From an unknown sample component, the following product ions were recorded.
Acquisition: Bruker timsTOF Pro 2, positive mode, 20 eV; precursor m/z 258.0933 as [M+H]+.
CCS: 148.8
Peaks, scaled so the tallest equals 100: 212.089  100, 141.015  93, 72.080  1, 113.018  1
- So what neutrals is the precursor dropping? CH2O2 (formic acid (or H2O + CO)) to 212.089
- Assigned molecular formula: C12H13F2NO3
- Structure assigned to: (2S)-2-[(2,6-difluorophenyl)formamido]-3-methylbutanoic acid
- Top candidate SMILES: CC(C)C(NC(=O)c1c(F)cccc1F)C(=O)O
